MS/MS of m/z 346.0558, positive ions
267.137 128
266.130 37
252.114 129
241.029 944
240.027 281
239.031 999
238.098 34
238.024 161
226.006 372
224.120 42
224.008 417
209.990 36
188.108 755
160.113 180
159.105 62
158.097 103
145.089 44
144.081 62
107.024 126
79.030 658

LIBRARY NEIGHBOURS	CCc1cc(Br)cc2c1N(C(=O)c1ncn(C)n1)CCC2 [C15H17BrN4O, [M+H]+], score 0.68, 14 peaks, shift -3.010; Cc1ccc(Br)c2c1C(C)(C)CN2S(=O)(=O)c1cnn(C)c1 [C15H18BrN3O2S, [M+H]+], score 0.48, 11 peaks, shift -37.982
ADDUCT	[M+H]+
FORMULA	C16H16BrN3O
GROUPS	amide; benzene ring; aryl bromide
SMILES	CCc1cc(Br)cc2c1N(C(=O)c1cnccn1)CCC2
INSTRUMENT	Bruker timsTOF Pro 2
COLLISION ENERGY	40 eV
CCS	167.8
